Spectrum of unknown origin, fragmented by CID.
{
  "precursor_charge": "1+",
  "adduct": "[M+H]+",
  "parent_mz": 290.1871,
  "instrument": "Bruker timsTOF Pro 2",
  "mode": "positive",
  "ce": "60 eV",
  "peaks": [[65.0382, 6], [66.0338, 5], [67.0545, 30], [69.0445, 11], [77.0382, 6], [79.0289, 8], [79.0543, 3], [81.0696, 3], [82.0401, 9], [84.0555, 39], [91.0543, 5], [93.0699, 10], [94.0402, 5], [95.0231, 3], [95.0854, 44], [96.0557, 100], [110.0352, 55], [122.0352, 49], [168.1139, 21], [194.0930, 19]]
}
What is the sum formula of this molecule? C16H23N3O2
Tentative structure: O=C(CC1=CCCCC1)Nc1ccnn1CC1CCOC1
What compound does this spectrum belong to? 2-(cyclohex-1-en-1-yl)-N-{1-[(oxolan-3-yl)methyl]-1H-pyrazol-5-yl}acetamide
